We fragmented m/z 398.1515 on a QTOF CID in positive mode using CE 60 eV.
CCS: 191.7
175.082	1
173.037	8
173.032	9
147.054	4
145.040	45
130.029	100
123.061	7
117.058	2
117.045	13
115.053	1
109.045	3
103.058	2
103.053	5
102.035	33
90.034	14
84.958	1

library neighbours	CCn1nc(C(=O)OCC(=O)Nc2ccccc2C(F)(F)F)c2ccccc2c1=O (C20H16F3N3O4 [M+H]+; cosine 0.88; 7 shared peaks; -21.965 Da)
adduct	[M+H]+
formula	C21H20FN3O4
fragments	145.040 C8H5N2O+; 130.029 C8H4NO+; 123.061 C8H8F+
diagnostic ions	109.045 = fluorobenzyl
smiles	CCn1nc(C(=O)OCC(=O)NCCc2ccc(F)cc2)c2ccccc2c1=O
